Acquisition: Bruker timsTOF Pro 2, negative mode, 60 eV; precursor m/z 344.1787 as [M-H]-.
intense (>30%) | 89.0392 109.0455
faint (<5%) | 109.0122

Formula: C19H24FN3O2
Fragments: 109.0455 C7H6F-; 89.0392 C7H5-
Groups: amide, urea, benzene ring, pyrrolidine, aryl fluoride
Smiles: C1C2CC=CCC2CN1C(=O)NCCNC(=O)Cc1cccc(F)c1
